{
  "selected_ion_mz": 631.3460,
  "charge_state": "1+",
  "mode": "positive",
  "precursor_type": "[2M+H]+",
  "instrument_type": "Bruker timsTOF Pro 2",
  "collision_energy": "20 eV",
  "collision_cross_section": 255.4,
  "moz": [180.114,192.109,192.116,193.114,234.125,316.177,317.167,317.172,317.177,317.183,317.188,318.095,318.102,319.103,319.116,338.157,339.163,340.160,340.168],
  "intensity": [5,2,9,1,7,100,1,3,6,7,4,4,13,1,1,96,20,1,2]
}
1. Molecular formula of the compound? C16H21N5O2
2. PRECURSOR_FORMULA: C32H43N10O4+
3. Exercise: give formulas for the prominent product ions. 316.177 C16H22N5O2+; 234.125 C12H16N3O2+; 180.114 C9H14N3O+
4. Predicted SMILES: C1(c2cnn(C)c2)C(CNC(=O)c2[nH]ccc2C)CC(=O)N1C
